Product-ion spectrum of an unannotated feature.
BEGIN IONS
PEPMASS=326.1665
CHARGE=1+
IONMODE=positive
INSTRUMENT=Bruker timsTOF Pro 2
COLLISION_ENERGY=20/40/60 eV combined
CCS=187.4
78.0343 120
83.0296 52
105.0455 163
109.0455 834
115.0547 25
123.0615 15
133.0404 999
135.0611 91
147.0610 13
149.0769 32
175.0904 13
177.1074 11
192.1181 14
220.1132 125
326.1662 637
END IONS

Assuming [M+H]+, subtracting the adduct gives 326.1665 - 1.0073 = 325.1592 Da for the neutral.
Within 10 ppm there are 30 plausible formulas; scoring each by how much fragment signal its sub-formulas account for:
C19H20FN3O +0.6 ppm, 98%
C16H21F2N3O2 -3.0 ppm, 93%
C12H17F2N9 +5.3 ppm, 59%
C14H23N5O2S +6.1 ppm, 58%
C16H24FN3OS -9.8 ppm, 95%
The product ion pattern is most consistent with C19H20FN3O (mass error +0.6 ppm, RDBE 11).
The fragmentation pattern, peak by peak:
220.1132 C13H15FNO+, loss of C6H6N2
135.0611 C9H8F+, loss of C10H13N3O
133.0404 C7H5N2O+, loss of C12H16FN
109.0455 C7H6F+, loss of C12H15N3O; fluorobenzyl
78.0343 C5H4N+, loss of C14H17FN2O
Explained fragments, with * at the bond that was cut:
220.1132 *C(=O)N1CCC(Cc2ccc(F)cc2)CC1
133.0404 *C(=O)c1cc(C#N)cn1C
109.0455 *Cc1ccc(F)cc1
78.0343 *c1cc(*)n(C)c1
Everything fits N#Cc1cc(C(=O)N2CCC(Cc3ccc(F)cc3)CC2)n(C)c1, a C19H20FN3O molecule.
